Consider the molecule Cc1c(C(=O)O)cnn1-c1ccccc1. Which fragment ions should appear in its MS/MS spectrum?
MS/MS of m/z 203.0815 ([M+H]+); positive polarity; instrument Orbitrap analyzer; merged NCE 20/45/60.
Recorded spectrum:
{77.039; 5 C6H5+ / 91.054; 14 / 95.049; 22 / 105.045; 5 / 117.057; 20 / 118.065; 19 / 130.065; 4 / 132.081; 7 / 142.053; 3 C9H6N2+ / 159.092; 15 C10H11N2+ / 185.071; 3 C11H9N2O+ / 203.082; 100 C11H11N2O2+}
